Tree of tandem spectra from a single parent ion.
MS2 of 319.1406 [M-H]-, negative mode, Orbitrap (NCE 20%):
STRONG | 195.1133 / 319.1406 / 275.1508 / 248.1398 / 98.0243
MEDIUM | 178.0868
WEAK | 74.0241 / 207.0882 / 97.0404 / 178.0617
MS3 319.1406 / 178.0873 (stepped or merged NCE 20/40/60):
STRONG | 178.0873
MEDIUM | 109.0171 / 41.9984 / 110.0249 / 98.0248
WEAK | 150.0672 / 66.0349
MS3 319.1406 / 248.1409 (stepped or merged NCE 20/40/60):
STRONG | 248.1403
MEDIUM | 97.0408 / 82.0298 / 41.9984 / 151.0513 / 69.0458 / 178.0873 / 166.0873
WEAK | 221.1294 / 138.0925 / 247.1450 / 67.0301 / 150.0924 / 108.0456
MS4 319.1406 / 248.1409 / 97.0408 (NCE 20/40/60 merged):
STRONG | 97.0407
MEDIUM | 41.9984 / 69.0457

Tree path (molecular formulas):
C15H19N4O4-, minus C5H7N3O2 gives C10H12NO2-
- Which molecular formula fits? C15H20N4O4
- Output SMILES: O=C(O)Cn1cc(NC(=O)C2CC(=O)N(C3CCCC3)C2)cn1
